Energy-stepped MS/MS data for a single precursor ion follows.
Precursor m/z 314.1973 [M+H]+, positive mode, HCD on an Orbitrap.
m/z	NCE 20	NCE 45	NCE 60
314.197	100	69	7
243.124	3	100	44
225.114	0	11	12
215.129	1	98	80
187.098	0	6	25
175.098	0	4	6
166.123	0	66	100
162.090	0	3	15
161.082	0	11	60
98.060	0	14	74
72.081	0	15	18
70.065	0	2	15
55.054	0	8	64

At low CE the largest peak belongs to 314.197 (C17H24N5O+); by high CE, 166.123 (C10H16NO+) is largest.
1. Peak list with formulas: 243.124 C13H15N4O+; 225.114 C13H13N4+; 215.129 C12H15N4+; 187.098 C10H11N4+; 166.123 C10H16NO+; 162.090 C8H10N4+; 161.082 C8H9N4+; 98.060 C5H8NO+
2. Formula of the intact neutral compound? C17H23N5O
3. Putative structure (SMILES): Cn1ncc2c(N3CCC(C(=O)N4CCCC4)CC3)ccnc21
